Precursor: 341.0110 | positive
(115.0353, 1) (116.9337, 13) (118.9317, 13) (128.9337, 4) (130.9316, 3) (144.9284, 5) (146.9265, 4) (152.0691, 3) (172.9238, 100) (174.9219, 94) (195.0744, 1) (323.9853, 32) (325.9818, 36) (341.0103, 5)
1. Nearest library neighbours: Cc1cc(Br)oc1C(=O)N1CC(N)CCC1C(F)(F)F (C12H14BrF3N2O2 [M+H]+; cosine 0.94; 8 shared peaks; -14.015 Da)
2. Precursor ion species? [M+H]+
3. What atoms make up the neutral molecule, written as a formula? C11H12BrF3N2O2
4. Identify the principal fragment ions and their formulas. 323.9853 C11H10BrF3NO2+, 172.9238 C5H2BrO2+, 116.9337 C3H2Br+
5. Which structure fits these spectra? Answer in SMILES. NC1CCC(C(F)(F)F)N(C(=O)c2occc2Br)C1
6. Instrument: Bruker timsTOF Pro 2
7. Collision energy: 20/40/60 eV combined
8. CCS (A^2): 157.7
